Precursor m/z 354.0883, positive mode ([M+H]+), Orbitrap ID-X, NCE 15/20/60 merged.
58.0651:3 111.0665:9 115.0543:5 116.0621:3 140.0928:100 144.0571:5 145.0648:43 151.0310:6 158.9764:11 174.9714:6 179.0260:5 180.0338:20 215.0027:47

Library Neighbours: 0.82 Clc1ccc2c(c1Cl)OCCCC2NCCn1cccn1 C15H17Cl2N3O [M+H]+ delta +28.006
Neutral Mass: 353.0810
Formula: C15H17Cl2N5O
Smiles: Clc1ccc2c(c1Cl)OCCCC2NCc1nnnn1C1CC1
